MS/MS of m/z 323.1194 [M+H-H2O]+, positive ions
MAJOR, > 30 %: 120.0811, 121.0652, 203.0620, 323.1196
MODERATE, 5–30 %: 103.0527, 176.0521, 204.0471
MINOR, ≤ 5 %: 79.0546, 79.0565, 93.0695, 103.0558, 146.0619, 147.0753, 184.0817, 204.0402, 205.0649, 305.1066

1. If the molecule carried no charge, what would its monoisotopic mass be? 340.1223
2. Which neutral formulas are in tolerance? C10H19F2N6O3P (+0.8 ppm), C19H17FN2O3 (+1.1 ppm), C8H20ClF3N6O3 (-3.1 ppm); 69 CHNOPSFCl formulas within 10 ppm
3. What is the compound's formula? C19H17FN2O3
4. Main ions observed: 203.0620 C11H8FN2O+, 121.0652 C8H9O+, 120.0811 C8H10N+
5. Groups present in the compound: amide; alcohol; benzene ring; aryl fluoride
6. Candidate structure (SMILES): O=C(Cc1coc(-c2ccc(F)cc2)n1)NC(CO)c1ccccc1
7. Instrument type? Bruker timsTOF Pro 2
8. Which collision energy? 20 eV
9. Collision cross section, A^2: 173.6
